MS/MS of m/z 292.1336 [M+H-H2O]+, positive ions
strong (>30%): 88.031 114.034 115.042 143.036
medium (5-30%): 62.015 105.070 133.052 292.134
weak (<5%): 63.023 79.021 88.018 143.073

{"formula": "C19H19NO3", "smiles": "Cc1ccc(C)c(OCCn2cc(C(=O)O)c3ccccc32)c1", "instrument": "Orbitrap ID-X, MSn scans merged into one pseudo-MS2", "collision_energy": "merged NCE 20/40/45/60"}
